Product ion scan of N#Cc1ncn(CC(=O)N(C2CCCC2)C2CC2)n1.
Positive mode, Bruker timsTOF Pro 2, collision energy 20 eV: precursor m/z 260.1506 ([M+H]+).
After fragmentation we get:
+ (below 5%): 70.065 [C4H8N+] | ++ (5-30%): 138.128 [C9H16N+], 166.124 [C10H16NO+], 174.078 [C8H8N5+], 192.089 [C8H10N5O+] | +++ (above 30% of base peak): 98.061 [C5H8NO+], 124.113 [C8H14N+], 260.152 [C13H18N5O+]
